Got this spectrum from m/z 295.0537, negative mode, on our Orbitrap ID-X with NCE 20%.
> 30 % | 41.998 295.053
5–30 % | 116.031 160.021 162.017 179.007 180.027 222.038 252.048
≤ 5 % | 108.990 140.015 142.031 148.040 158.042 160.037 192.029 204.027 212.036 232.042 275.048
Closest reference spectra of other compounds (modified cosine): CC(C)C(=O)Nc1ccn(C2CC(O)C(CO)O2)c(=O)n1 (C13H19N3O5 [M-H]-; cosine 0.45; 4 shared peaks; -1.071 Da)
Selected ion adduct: [M-H]-
Candidate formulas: C9H15ClFN4O2P (+1.5 ppm), C6H16ClF2N4O3P (-2.3 ppm), C10H11F3N2O5 (-3.5 ppm); 31 CHNOPSFCl formulas within 5 ppm
So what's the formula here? C10H11F3N2O5
Which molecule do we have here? Trifluridine
SMILES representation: O=c1[nH]c(=O)n(C2CC(O)C(CO)O2)cc1C(F)(F)F
